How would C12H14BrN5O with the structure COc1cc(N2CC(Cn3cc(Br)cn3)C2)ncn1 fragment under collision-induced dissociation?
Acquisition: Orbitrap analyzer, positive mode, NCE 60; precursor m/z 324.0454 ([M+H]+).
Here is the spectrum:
* 44.0494 -> 12;
* 67.0540 -> 14;
* 70.0649 -> 8;
* 71.0602 -> 11;
* 79.0289 -> 8;
* 92.0493 -> 6;
* 93.0571 -> 6;
* 97.0394 -> 9;
* 111.0551 -> 5;
* 119.0602 -> 21;
* 120.0681 -> 7;
* 137.0708 -> 100;
* 138.0661 -> 87;
* 158.9551 -> 22;
* 178.0976 -> 38;
* 198.9865 -> 16
